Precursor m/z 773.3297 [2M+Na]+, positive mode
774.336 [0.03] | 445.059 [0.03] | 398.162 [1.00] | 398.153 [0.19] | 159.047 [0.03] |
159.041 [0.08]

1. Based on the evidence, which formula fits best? C21H21N5O2
2. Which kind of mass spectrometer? Bruker timsTOF Pro 2
3. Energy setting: stepped 20/40/60 eV
4. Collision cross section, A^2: 274.1
